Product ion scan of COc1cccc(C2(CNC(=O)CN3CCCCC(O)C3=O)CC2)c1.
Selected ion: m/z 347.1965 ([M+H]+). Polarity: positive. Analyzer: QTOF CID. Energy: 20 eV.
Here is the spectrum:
| Ion m/z | RA [%] | label |
| :--- | :--- | :--- |
| 114.0921 | 7 | C6H12NO+ |
| 142.0869 | 31 | C7H12NO2+ |
| 170.0819 | 100 | C8H12NO3+ |
